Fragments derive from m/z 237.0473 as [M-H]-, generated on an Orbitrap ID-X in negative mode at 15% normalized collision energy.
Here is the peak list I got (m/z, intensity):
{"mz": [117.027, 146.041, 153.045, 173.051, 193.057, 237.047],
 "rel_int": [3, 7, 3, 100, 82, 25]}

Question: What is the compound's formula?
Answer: C11H8F2N2O2
Question: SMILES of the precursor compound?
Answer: O=C(O)c1cnn(-c2ccccc2)c1C(F)F
